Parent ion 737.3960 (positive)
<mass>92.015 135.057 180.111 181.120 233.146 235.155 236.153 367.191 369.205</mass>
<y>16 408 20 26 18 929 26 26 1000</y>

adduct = [2M+H]+
formula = C19H24N6O2
smiles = Cc1ccc(NC(=O)N2CCOC(c3ccnc(N4CCCC4)n3)C2)cn1
name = N-(6-methylpyridin-3-yl)-2-[2-(pyrrolidin-1-yl)pyrimidin-4-yl]morpholine-4-carboxamide
instrument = Bruker timsTOF Pro 2
collision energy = stepped 20/40/60 eV
